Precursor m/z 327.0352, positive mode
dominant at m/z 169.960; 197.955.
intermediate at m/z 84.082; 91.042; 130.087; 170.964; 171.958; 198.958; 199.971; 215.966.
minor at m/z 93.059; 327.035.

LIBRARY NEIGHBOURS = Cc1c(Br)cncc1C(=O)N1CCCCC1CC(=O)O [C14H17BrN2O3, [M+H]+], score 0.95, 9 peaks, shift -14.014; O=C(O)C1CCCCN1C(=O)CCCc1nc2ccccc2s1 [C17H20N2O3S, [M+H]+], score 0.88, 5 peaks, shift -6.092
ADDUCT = [M+H]+
FORMULA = C13H15BrN2O3
SMILES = Cc1c(Br)cncc1C(=O)N1CCCCC1C(=O)O
INSTRUMENT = Bruker timsTOF Pro 2
COLLISION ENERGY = 40 eV
